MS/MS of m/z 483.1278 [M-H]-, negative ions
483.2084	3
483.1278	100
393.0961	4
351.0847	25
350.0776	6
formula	C25H24O10
fragments	393.0961 C22H17O7-, 351.0847 C20H15O6-, 350.0776 C20H14O6-
class	Carbohydrates and carbohydrate conjugates
smiles	COc1c(-c2ccc(O)cc2)cc(OC)c2c1oc1cc(O)c(OC3OC(CO)C(O)C3O)cc12
instrument	Orbitrap ID-X
collision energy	NCE 20%
